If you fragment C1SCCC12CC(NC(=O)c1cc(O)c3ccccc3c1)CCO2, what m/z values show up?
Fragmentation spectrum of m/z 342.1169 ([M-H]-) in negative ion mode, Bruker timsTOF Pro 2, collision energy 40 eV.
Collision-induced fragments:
<peaks>
(342.117, 1.00)
(143.051, 0.71)
(186.056, 0.15)
(308.129, 0.08)
(296.129, 0.07)
(212.071, 0.05)
(142.043, 0.03)
</peaks>
